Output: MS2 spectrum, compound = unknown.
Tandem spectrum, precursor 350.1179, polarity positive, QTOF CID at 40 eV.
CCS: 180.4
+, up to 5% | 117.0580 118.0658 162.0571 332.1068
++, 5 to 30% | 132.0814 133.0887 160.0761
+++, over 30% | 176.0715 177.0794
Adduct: [M+H]+
Formula: C16H19N3O4S
Smiles: CC(C)n1cnc(S(=O)(=O)N2CCCc3cc(C(=O)O)ccc32)c1
